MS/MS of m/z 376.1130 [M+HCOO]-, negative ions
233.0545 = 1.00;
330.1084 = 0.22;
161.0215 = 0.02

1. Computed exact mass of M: 331.1144
2. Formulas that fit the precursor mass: C14H16F3N3O3 (+1.3 ppm), C11H18ClN7O3 (-3.5 ppm), C9H17ClF3N7O (+3.9 ppm), C16H17N3O5 (-6.1 ppm); 57 CHNOPSFCl formulas within 10 ppm
3. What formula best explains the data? C14H16F3N3O3
4. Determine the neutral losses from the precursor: CH2O2 (formic acid from the adduct) to 330.1084
5. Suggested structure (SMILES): CN1CC(NC(=O)NCc2ccc(OC(F)F)c(F)c2)CC1=O
6. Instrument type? Bruker timsTOF Pro 2
7. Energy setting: stepped 20/40/60 eV
8. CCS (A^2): 188.1
